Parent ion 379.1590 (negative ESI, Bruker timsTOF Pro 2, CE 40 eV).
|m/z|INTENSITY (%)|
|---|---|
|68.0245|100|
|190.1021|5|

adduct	[M+HCOO]-
neutral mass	334.1605
formula	C17H20F2N4O
fragments	190.1021 C12H13FN-, 68.0245 C2H2N3-
smiles	O=C(CCn1ccnn1)NCC1(c2c(F)cccc2F)CCCC1
name	N-{[1-(2,6-difluorophenyl)cyclopentyl]methyl}-3-(1H-1,2,3-triazol-1-yl)propanamide
